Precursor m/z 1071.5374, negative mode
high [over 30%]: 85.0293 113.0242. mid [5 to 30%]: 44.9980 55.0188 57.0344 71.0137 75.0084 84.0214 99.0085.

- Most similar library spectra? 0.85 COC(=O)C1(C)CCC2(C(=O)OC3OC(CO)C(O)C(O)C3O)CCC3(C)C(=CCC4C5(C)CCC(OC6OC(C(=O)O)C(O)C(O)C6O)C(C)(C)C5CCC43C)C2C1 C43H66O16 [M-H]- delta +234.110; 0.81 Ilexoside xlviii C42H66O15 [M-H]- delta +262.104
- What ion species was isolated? [M-H]-
- Which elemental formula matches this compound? C53H84O22
- Annotated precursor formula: C53H83O22-
- Which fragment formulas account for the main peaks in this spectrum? 113.0242 C5H5O3-, 99.0085 C4H3O3-, 85.0293 C4H5O2-, 75.0084 C2H3O3-, 71.0137 C3H3O2-, 57.0344 C3H5O-, 55.0188 C3H3O-, 44.9980 CHO2-
- Identify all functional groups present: carboxylic acid; ester; alcohol; glycoside
- Structure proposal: CC1OC(OC2C(O)COC(OC3C(OC4CCC5(C)C(CCC6(C)C5CC=C5C7CC(C)(C)CCC7(C(=O)OC7OC(CO)C(O)C(O)C7O)CCC56C)C4(C)C)OC(C(=O)O)C(O)C3O)C2O)C(O)C(O)C1O
- Instrument: Orbitrap ID-X, MSn scans merged into one pseudo-MS2
- CE: merged NCE 20/40/45/60
